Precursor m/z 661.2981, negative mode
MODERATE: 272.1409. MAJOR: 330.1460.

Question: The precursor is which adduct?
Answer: [2M-H]-
Question: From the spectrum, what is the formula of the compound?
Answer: C17H21N3O4
Question: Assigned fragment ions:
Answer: 330.1460 C17H20N3O4-, 272.1409 C15H18N3O2-
Question: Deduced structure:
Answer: Cc1cc(C(=O)NC(C)c2cnn(C)c2)cc(C)c1OCC(=O)O
Question: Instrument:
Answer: Bruker timsTOF Pro 2
Question: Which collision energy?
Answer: 20 eV
Question: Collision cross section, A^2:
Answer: 244.7
